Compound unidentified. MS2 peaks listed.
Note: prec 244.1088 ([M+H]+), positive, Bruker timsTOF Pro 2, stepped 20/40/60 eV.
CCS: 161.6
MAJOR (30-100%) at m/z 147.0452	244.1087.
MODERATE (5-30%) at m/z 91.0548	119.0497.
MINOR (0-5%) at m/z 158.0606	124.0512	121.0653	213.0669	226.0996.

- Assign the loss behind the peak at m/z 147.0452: C4H7N3
- Best-fit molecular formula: C13H13N3O2
- RDBE: 9
- Identify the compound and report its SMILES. Cn1cc(NC(=O)c2ccc3c(c2)CCO3)cn1
